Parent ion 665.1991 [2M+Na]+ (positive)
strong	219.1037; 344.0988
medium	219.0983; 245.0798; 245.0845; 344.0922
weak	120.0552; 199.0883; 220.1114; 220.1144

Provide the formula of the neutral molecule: C14H16FN5OS. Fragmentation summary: 120.0552 C6H6N3+. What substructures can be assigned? urea, pyrrolidine, thiophene. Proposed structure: FC1CC(CNC(=O)Nc2ccsc2)N(c2cccnn2)C1. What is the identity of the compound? 3-{[(2S,4S)-4-fluoro-1-(pyridazin-3-yl)pyrrolidin-2-yl]methyl}-1-(thiophen-3-yl)urea. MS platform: Bruker timsTOF Pro 2. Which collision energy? 60 eV. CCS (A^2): 246.4.
